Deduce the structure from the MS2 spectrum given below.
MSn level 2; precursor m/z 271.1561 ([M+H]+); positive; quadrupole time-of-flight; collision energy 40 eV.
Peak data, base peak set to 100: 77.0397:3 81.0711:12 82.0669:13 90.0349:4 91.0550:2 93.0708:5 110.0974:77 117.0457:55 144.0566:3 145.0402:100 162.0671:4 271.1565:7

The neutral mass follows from [M+H]+ as 271.1561 - 1.0073 = 270.1488 Da.
Mass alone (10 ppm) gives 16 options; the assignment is C15H18N4O, error +2.8 ppm, RDBE 9.
Peak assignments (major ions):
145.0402 C8H5N2O+, loss of C7H14N2
117.0457 C7H5N2+, loss of C8H14N2O
110.0974 C7H12N+, loss of C8H7N3O
93.0708 C7H9+, loss of C8H10N4O
90.0349 C6H4N+, loss of C9H15N3O
82.0669 C5H8N+, loss of C10H11N3O
81.0711 C6H9+, loss of C9H10N4O
Fragment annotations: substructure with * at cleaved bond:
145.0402 *C(=O)c1cc2cccn2cn1
117.0457 *c1cc2cccn2cn1
110.0974 *C12CCCC1NCC2
Answer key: N-{octahydrocyclopenta[b]pyrrol-3a-yl}pyrrolo[1,2-c]pyrimidine-3-carboxamide (C15H18N4O); SMILES O=C(NC12CCCC1NCC2)c1cc2cccn2cn1
